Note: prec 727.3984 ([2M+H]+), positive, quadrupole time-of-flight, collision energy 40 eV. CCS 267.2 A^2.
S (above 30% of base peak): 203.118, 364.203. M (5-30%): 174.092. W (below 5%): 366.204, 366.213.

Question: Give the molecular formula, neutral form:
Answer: C22H25N3O2
Question: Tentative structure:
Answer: CN1C(=O)CCc2cc(CNc3cccc(N4CCCCC4=O)c3)ccc21
